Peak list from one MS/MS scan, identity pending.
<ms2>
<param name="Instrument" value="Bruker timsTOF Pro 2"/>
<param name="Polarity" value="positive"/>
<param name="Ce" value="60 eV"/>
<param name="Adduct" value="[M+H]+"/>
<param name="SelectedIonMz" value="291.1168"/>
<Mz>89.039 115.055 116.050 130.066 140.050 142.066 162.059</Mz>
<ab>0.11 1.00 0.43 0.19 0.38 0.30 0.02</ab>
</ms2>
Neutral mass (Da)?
290.1089
Report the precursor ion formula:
C15H19N2O2S+
Exercise: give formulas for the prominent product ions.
142.066 C10H8N+, 140.050 C10H6N+, 130.066 C9H8N+
m/z 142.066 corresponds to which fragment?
C10H8N+
Single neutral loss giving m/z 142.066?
C5H11NO2S
Formula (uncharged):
C15H18N2O2S
Number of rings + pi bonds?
8
Functional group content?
tertiary amine; benzene ring; pyridine
Translate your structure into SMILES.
CC1CN(Cc2ccc3ccccc3n2)CCS1(=O)=O
What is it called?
2-methyl-4-[(quinolin-2-yl)methyl]-1lambda6-thiomorpholine-1,1-dione
